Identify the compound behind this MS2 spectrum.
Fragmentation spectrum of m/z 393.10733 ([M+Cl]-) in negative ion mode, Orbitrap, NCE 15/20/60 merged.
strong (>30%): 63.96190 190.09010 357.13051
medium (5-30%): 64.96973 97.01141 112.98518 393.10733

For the [M+Cl]- case the neutral comes to 393.10733 - 34.9694 = 358.1379 Da.
Even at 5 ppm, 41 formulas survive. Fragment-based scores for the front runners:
C10H27N6O2PS2 +1.3 ppm, 100%
C13H24F2N2O5S +1.5 ppm, 100%
C16H26N2O3S2 -1.6 ppm, 100%
Rather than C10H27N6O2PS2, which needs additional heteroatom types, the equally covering C16H26N2O3S2 is selected (-1.6 ppm, RDBE 5).
Reading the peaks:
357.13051 C16H25N2O3S2-, loss of hydrogen chloride (ClH)
190.09010 C8H16NO2S-, loss of C8H10ClNOS
97.01141 C5H5S-, loss of C11H21ClN2O3S
64.96973 HO2S-, loss of C16H25ClN2OS
63.96190 O2S-, loss of C16H26ClN2OS
Cleaved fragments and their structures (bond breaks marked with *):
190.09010 *S(=O)(=O)NC1CCCCCCC1
97.01141 *Cc1ccc(*)s1
The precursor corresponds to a C16H26N2O3S2 species with structure CC(=O)NCCc1ccc(S(=O)(=O)NC2CCCCCCC2)s1.
